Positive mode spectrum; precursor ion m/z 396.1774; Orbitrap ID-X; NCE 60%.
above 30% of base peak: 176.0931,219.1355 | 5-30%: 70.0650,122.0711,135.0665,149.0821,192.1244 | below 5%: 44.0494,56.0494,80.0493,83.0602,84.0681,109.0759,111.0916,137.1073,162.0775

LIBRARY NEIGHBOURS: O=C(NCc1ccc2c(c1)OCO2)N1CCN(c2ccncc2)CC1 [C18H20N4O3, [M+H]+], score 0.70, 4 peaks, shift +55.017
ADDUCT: [M+H]+
FORMULA: C19H21N7O3
GROUPS: urea; benzene ring; piperazine
NAME: N-(2,3-DIHYDRO-1,4-BENZODIOXIN-6-YL)-4-{3-METHYL-[1,2,4]TRIAZOLO[4,3-B]PYRIDAZIN-7-YL}PIPERAZINE-1-CARBOXAMIDE
SMILES: Cc1nnc2cc(N3CCN(C(=O)Nc4ccc5c(c4)OCCO5)CC3)cnn12
